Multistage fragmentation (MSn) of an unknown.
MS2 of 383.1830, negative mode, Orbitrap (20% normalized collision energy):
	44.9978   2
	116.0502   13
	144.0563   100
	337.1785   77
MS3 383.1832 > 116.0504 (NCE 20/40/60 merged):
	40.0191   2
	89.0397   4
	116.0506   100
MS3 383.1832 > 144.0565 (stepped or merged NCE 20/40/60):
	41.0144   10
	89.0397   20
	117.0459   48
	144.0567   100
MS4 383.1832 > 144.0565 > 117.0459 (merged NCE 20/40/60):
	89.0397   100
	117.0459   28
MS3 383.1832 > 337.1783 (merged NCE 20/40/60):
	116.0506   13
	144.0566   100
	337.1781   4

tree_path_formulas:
C19H23N6O3- -(C11H17N3O3)-> C8H6N3- -(CHN)-> C7H5N2-
C19H23N6O3- -(CH2O2)-> C18H21N6O-
Adduct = [M+HCOO]-
Formula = C18H22N6O
Smiles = CC(C)c1cc(C(=O)NCCn2cc(-c3ccccc3)nn2)n(C)n1
